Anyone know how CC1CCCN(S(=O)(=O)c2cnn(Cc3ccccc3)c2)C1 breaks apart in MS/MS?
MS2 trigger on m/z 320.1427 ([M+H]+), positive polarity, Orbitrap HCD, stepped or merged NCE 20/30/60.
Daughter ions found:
# Major
91.0539 / 221.0380
# Moderate
84.0804 / 98.0961 / 320.1427
# Minor
44.0493 / 56.0493 / 65.0383 / 70.0648 / 99.1039 / 122.0233 / 228.0802
